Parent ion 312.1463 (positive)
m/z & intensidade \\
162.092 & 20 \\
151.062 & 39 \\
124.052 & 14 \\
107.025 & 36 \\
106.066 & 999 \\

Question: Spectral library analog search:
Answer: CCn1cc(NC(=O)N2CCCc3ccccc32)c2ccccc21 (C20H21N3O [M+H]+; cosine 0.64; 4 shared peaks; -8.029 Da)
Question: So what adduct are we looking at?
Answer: [M+H]+
Question: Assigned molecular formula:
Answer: C16H17N5O2
Question: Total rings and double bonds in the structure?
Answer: 11
Question: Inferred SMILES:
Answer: CCNC(=O)c1ccc(CNc2ncnc3onc(C)c23)cc1
Question: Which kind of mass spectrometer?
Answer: Bruker timsTOF Pro 2
Question: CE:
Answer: 40 eV
Question: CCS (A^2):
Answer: 183.5
